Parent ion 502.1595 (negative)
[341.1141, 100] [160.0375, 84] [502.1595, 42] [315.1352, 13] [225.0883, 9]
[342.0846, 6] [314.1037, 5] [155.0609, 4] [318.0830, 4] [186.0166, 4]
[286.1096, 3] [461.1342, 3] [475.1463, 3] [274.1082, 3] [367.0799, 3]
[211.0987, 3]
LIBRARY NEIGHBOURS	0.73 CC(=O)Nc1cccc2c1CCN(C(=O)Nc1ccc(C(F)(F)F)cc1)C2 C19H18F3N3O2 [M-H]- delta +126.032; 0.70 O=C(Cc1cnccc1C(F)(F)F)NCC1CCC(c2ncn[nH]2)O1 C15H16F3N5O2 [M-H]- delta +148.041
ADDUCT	[M-H]-
FORMULA	C26H20F3N7O
FRAGMENTS	315.1352 C18H15N6-, 314.1037 C18H12N5O-, 286.1096 C17H12N5-, 225.0883 C11H9N6-
CLASS	Benzenoids > Benzene and substituted derivatives > Anilides
SMILES	Cc1ccc(C(=O)Nc2cccc(C(F)(F)F)c2)cc1Nc1nc(-c2cccnc2)nc2c1cnn2C
NAME	NVP-BHG712
INSTRUMENT	Orbitrap ID-X
COLLISION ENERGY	NCE 45
